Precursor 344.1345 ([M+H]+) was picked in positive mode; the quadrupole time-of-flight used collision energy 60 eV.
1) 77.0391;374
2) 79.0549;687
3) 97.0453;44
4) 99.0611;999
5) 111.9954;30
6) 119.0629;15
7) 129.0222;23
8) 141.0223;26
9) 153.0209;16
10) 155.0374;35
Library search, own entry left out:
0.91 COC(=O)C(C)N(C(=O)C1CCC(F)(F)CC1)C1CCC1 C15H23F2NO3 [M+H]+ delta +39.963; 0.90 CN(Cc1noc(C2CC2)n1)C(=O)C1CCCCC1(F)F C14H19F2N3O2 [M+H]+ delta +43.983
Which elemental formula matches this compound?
C16H20ClF2N3O
Fragment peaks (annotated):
99.0611 C6H8F+, 97.0453 C6H6F+, 77.0391 C6H5+
Putative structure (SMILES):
O=C(N1CCN(c2ncccc2Cl)CC1)C1(C(F)F)CCCC1
